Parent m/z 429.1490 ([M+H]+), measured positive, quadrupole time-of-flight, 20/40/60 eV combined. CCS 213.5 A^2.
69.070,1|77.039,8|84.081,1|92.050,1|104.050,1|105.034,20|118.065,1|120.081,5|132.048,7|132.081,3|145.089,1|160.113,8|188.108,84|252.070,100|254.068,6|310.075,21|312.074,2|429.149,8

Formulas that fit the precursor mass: C16H23F3N2O8 (+2.5 ppm), C22H24N2O5S (+2.6 ppm), C22H27ClF2O2S (+6.7 ppm), C16H29FN2O6S2 (-7.9 ppm); 227 CHNOPSFCl formulas within 10 ppm
What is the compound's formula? C22H24N2O5S
What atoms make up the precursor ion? C22H25N2O5S+
Characteristic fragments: 105.034 = benzoyl; 77.039 = phenyl
Which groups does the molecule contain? ester, amide, sulfonamide, benzene ring, piperidine
Compound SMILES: O=C(OCC(=O)N1CCc2ccccc21)c1ccc(S(=O)(=O)N2CCCCC2)cc1
